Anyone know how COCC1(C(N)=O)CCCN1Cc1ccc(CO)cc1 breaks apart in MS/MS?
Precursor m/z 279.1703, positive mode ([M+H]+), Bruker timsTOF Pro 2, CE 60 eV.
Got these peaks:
mz,intensity
65.0389,22
77.0388,999
79.0549,30
82.0656,25
91.0547,631
93.0705,213
103.0534,27
121.0650,43
CCS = 165.9
